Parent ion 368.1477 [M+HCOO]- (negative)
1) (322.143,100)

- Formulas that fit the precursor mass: C16H17N7O (+0.1 ppm), C12H22FN3O6 (+0.7 ppm), C14H26ClNO5 (-1.4 ppm), C16H25N3S2 (+1.6 ppm), C14H27FNO2PS (+3.3 ppm); 19 CHNOPSFCl formulas within 5 ppm
- Top-ranked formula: C16H17N7O
- Annotated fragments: 322.143 C16H16N7O-
- Contained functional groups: lactam, pyrazole
- Connectivity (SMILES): O=C1NCCC1n1cc(Nc2nccn3nc(C4CC4)cc23)cn1
- Which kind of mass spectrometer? Orbitrap ID-X
- CE: 20% (normalized)
